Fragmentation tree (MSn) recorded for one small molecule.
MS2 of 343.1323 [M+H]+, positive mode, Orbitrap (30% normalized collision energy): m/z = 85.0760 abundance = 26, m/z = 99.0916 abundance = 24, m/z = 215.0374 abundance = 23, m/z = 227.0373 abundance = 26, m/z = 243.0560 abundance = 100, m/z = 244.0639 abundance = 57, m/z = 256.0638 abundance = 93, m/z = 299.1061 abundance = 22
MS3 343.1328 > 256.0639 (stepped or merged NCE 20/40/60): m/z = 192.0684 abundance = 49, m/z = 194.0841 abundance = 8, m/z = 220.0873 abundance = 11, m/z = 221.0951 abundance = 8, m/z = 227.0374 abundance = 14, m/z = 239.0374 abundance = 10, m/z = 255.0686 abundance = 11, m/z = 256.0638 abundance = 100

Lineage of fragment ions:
C18H20ClN4O+ -(C4H9NO)-> C14H11ClN3+
Molecular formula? C18H19ClN4O. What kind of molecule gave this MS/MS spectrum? Benzodiazepines / Dibenzodiazepines. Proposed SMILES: C[N+]1([O-])CCN(C2=Nc3cc(Cl)ccc3Nc3ccccc32)CC1. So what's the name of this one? Clozapine N-oxide.
